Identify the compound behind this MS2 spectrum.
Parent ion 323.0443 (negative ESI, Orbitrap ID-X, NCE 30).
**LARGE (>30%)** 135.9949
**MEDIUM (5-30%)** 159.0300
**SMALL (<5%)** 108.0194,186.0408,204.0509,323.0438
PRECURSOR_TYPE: [M-H]-. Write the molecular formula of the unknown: C15H9ClN6O. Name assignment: 2-chloro-5-cyano-N-[1-(pyrimidin-2-yl)-1H-pyrazol-4-yl]benzamide. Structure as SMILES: c1nn(-c2ncccn2)cc1NC(=O)c1cc(C#N)ccc1Cl.
